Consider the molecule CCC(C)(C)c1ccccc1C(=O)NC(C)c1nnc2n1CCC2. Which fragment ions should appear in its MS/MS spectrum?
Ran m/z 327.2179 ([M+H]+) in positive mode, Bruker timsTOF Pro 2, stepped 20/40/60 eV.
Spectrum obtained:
- 91.055 4
- 110.072 16
- 115.055 7
- 117.071 4
- 128.063 4
- 129.070 16
- 136.088 7
- 141.071 19
- 142.078 69
- 157.102 57
- 175.113 57
- 327.219 100
CCS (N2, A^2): 182.6
